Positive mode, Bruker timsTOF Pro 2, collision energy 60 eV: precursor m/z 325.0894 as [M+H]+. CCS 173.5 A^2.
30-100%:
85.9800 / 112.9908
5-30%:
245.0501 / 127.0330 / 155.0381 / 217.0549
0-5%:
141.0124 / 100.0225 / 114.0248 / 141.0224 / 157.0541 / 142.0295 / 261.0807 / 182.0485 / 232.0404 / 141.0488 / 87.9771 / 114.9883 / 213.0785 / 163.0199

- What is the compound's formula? C14H17ClN4OS
- Structure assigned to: 5-chloro-N-ethyl-N-(4-methyl-1,3-thiazol-2-yl)-2-(propan-2-yl)pyrimidine-4-carboxamide
- What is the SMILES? CCN(C(=O)c1nc(C(C)C)ncc1Cl)c1nc(C)cs1
